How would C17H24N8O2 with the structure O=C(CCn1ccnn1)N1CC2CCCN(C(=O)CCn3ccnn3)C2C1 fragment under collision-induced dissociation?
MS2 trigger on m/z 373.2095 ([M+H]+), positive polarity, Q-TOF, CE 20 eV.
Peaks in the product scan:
304.178/100
373.210/91
345.204/33
235.144/12
276.172/9
250.166/9
207.113/9
124.051/7
181.134/6
Collision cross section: 179.6
